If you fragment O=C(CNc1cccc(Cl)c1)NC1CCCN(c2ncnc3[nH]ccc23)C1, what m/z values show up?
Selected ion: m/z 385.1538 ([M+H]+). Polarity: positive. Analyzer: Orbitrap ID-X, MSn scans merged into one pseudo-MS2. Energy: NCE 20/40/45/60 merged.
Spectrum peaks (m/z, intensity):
m/z 84.0808;56 102.0464;36 140.0262;100 165.0103;74 201.1136;59 218.1403;40 385.1544;39.
